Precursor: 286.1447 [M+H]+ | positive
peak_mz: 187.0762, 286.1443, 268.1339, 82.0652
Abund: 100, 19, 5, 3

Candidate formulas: C9H21ClFN5O2 (+2.3 ppm), C17H19NO3 (+3.3 ppm), C9H24ClN5OS (-5.6 ppm), C12H17F2N5O (-9.4 ppm); 23 CHNOPSFCl formulas within 10 ppm. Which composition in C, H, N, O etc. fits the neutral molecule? C17H19NO3. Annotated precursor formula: C17H20NO3+. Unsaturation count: 9. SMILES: C#CCC(CO)NC(=O)c1oc2c(C)ccc(C)c2c1C. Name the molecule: N-(1-hydroxypent-4-yn-2-yl)-3,4,7-trimethyl-1-benzofuran-2-carboxamide. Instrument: Bruker timsTOF Pro 2. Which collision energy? 20 eV. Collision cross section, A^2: 168.4.
